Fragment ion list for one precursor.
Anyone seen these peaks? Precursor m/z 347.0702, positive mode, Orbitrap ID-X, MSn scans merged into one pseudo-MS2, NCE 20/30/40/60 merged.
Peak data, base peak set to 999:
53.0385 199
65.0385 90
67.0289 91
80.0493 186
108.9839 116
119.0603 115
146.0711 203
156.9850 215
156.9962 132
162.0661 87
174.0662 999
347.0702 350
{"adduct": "[M+H]+", "formula": "C16H12ClFN4O2", "rdbe": "12", "smiles": "O=C(c1cc(F)ccc1Cl)N1CCc2nc3cc[nH]n3c(=O)c2C1"}
